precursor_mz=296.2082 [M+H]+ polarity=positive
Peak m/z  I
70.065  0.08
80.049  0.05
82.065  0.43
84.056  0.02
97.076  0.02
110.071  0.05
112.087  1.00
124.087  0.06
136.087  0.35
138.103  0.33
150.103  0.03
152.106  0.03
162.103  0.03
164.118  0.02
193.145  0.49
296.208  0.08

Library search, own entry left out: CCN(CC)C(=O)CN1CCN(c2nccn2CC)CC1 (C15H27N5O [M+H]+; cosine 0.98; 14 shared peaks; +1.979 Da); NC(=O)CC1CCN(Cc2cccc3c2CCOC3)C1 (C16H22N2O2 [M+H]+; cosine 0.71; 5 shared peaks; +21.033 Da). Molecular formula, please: C14H25N5O2. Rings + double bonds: 5. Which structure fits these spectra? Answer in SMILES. N1(CC(=O)NCCOC)CCN(c2nccn2CC)CC1. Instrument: Orbitrap ID-X. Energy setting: 45% (normalized).
